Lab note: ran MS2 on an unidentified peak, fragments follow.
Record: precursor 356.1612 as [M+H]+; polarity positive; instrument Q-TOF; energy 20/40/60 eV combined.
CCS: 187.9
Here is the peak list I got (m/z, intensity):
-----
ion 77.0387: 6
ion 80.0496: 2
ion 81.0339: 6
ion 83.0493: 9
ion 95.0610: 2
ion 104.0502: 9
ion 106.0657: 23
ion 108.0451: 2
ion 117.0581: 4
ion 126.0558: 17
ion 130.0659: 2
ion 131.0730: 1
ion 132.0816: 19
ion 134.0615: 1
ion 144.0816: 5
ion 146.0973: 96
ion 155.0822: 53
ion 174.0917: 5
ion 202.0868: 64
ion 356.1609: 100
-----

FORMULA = C19H21N3O4
SMILES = O=C(C1CCCN(c2ccccc2)C1=O)N1CC(c2cc(CO)on2)C1
